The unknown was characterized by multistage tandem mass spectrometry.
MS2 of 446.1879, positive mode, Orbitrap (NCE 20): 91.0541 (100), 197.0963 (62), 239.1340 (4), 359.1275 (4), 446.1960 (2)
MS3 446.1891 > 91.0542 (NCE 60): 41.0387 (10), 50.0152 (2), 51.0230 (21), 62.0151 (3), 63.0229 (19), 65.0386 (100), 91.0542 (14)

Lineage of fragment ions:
C26H25FN3O3+ -(C19H18FN3O3)-> C7H7+
Q: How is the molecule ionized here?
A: [M+H]+
Q: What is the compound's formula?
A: C26H24FN3O3
Q: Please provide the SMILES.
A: c1cccc(COc2ccc(CN(Cc3ccc(F)cc3)Cc3ncc(C(=O)O)[nH]3)cc2)c1
